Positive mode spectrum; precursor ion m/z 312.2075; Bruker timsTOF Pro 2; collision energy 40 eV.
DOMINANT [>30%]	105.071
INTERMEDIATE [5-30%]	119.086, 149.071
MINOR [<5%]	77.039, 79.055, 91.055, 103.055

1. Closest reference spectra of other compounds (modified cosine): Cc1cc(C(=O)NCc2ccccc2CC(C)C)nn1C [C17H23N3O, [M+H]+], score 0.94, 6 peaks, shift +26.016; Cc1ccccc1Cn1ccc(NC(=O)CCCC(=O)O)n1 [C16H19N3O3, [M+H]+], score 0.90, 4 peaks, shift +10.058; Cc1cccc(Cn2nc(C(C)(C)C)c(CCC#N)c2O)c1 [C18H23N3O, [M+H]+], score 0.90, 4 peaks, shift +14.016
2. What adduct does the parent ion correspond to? [M+H]+
3. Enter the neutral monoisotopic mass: 311.1998
4. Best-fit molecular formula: C19H25N3O
5. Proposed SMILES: CC(C)Cc1ccccc1CNC(=O)c1cc(C2CC2)n(C)n1
